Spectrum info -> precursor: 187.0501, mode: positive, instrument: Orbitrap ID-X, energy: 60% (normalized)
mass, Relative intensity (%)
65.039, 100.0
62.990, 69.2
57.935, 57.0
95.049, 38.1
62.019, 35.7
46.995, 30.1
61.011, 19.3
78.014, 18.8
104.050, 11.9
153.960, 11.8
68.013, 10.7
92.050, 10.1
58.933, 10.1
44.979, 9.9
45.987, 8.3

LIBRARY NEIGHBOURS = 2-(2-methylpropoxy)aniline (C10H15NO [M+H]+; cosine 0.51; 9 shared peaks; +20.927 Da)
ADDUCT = [M+H-H2O]+
NEUTRAL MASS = 204.0535
CANDIDATE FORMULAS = C10H8N2O3 (-0.5 ppm), C7H12ClF3O (+2.5 ppm), C6H12F3O2P (+3.4 ppm), C5H9ClN6O (+3.7 ppm); 5 CHNOPSFCl formulas within 5 ppm
FORMULA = C10H8N2O3
FRAGMENTS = 68.013 C3H2NO+
RDBE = 8
SMILES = O=C(O)c1cc(=O)n(-c2ccccc2)[nH]1
